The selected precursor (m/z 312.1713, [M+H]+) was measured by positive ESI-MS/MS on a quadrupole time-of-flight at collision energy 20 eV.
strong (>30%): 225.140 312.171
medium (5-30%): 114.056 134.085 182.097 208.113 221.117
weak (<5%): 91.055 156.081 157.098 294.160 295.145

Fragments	225.140 C15H17N2+; 221.117 C11H15N3O2+; 208.113 C15H14N+; 182.097 C13H12N+; 134.085 C8H10N2+; 114.056 C5H8NO2+
Formula	C18H21N3O2
Rdbe	10
Smiles	O=C1OCCN1CCN1CCn2cccc2C1c1ccccc1
